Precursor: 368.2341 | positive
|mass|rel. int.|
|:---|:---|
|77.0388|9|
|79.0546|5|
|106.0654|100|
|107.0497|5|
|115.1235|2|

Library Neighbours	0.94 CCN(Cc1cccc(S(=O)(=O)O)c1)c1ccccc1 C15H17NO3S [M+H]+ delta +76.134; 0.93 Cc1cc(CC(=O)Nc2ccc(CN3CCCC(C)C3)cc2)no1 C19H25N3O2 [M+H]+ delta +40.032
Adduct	[M+H]+
Neutral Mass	367.2260
Formula	C22H29N3O2
Fragments	107.0497 C7H7O+, 106.0654 C7H8N+, 79.0546 C6H7+, 77.0388 C6H5+
Rdbe	10
Smiles	c1(OCCC(=O)Nc2ccc(CN3CCN(CC)CC3)cc2)ccccc1
Instrument	Bruker timsTOF Pro 2
Collision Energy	60 eV
Ccs	204.4
